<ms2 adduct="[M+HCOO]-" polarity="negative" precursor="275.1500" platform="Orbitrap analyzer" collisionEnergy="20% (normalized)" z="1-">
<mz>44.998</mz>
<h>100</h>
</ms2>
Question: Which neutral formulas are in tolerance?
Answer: C12H22O4 (-0.1 ppm)
Question: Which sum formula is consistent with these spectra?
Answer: C12H22O4
Question: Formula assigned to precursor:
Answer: C13H23O6-
